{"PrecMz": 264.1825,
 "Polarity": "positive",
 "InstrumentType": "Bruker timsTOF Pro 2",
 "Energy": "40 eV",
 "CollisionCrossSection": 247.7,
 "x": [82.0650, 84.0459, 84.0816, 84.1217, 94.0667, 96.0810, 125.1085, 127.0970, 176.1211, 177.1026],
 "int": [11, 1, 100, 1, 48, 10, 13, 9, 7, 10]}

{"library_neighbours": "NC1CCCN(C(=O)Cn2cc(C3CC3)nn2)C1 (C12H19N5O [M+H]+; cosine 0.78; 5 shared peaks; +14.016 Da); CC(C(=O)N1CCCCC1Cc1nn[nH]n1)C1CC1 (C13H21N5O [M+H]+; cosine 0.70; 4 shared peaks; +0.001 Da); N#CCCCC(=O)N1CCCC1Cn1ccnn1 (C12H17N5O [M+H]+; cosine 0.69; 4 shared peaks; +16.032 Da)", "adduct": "[M+H]+", "neutral_mass": "263.1746", "candidate_formulas": "C10H22FN5O2 (-2.0 ppm), C13H21N5O (+2.3 ppm), C11H26N3O2P (-4.0 ppm), C13H29NS2 (+4.1 ppm); 6 CHNOPSFCl formulas within 10 ppm", "formula": "C13H21N5O", "fragments": "125.1085 C7H13N2+, 94.0667 C6H8N+, 84.0816 C5H10N+", "smiles": "CNC1CCCN(C(=O)Cn2cc(C3CC3)nn2)C1"}
